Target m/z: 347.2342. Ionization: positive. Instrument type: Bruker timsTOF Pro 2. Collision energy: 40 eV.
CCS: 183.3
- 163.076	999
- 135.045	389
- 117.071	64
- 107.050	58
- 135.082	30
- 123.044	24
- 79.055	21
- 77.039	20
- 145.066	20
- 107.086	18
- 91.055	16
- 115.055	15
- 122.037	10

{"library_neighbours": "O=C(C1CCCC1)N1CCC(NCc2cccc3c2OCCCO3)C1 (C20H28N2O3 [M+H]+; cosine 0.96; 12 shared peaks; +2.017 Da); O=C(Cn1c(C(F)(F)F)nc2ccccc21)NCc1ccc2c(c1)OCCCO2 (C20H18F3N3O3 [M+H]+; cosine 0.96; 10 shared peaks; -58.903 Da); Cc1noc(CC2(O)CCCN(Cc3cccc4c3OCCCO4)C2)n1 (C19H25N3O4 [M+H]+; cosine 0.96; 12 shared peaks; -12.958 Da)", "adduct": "[M+H]+", "candidate_formulas": "C18H35O4P (-1.1 ppm), C20H30N2O3 (+3.7 ppm), C20H30F4 (-4.2 ppm), C14H31N6O2P (+6.7 ppm); 19 CHNOPSFCl formulas within 10 ppm", "formula": "C20H30N2O3", "rdbe": "7", "smiles": "CC(C)C(=O)N1CCC(NCc2cccc3c2OCCCO3)C(C)C1"}
